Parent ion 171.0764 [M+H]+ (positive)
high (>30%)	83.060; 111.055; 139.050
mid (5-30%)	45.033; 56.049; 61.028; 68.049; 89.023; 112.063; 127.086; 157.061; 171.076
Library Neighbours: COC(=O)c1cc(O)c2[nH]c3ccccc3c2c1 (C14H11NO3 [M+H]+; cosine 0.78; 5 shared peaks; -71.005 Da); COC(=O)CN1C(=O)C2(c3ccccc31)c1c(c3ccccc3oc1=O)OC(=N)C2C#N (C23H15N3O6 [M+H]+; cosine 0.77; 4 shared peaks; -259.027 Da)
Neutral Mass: 170.0691
Candidate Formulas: C7H10N2O3 (-0.1 ppm), C5H12F2N2S (+1.2 ppm)
Formula: C7H10N2O3
Fragments: 139.050 C6H7N2O2+; 111.055 C5H7N2O+; 83.060 C4H7N2+
Neutral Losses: CH4O (methanol) to 139.050
Smiles: COC(C(=O)O)c1cnn(C)c1
Instrument: Orbitrap ID-X
Collision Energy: NCE 30
